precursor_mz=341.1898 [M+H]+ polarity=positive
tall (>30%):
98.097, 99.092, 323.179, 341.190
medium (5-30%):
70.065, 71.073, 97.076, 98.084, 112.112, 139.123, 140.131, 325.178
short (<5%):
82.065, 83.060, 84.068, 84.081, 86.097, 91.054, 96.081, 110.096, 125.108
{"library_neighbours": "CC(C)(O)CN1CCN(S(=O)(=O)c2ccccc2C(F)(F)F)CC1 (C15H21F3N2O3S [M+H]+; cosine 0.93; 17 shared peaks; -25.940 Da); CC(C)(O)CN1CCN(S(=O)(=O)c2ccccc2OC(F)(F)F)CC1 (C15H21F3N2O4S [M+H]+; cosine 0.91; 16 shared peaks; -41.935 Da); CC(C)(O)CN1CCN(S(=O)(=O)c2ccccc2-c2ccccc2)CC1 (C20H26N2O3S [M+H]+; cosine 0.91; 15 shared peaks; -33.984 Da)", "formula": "C17H28N2O3S", "neutral_losses": "H2O (water) to 323.179", "smiles": "CC(C)c1ccccc1S(=O)(=O)N1CCN(CC(C)(C)O)CC1", "instrument": "Bruker timsTOF Pro 2", "collision_energy": "stepped 20/40/60 eV", "ccs": "181.3"}
